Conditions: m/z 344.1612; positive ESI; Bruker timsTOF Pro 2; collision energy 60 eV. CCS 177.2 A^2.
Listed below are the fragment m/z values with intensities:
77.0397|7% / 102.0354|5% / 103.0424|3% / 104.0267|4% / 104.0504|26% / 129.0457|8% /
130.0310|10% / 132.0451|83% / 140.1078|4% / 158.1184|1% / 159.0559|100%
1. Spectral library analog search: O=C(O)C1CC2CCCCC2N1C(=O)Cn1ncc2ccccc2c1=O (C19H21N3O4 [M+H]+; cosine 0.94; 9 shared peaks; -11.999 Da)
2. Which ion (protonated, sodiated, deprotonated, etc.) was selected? [M+H]+
3. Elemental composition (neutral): C18H21N3O4
4. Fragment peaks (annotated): 159.0559 C9H7N2O+, 140.1078 C8H14NO+, 130.0310 C8H4NO+, 129.0457 C8H5N2+, 104.0504 C7H6N+, 77.0397 C6H5+
5. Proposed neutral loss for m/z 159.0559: C9H15NO3
6. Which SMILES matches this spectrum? O=C(O)CCC1CCCCN1C(=O)Cn1ncc2ccccc2c1=O
